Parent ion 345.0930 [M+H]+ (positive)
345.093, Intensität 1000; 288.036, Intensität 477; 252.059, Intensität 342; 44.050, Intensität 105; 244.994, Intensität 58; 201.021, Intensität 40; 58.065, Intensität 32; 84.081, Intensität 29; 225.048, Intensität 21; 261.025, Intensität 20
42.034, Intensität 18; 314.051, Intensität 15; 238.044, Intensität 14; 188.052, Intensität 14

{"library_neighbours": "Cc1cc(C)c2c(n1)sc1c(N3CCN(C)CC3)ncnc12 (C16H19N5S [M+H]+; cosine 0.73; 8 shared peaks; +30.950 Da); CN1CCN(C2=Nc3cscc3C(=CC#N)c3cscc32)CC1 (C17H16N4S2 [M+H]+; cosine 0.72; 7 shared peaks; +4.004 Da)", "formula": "C17H17ClN4S", "fragments": "288.036 C14H11ClN3S+; 252.059 C14H10N3S+; 244.994 C12H6ClN2S+; 58.065 C3H8N+; 44.050 C2H6N+", "smiles": "CN1CCN(c2ncnc3scc(-c4ccccc4Cl)c23)CC1", "instrument": "Orbitrap ID-X", "collision_energy": "NCE 15/20/30/60 merged"}
